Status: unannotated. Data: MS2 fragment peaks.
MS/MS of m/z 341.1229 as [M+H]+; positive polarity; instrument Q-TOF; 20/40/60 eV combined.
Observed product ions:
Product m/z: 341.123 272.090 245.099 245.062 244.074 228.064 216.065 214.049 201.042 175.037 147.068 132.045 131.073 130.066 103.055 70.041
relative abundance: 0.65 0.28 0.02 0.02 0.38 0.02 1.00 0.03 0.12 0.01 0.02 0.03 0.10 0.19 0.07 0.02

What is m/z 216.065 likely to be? C10H9F3NO+. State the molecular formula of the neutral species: C15H15F3N4O2. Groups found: amide, benzene ring, trifluoromethyl. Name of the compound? 2-(1H-1,2,4-triazol-1-yl)-1-[6-(trifluoromethoxy)-1,2,3,4-tetrahydroquinolin-1-yl]propan-1-one. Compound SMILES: CC(C(=O)N1CCCc2cc(OC(F)(F)F)ccc21)n1cncn1.
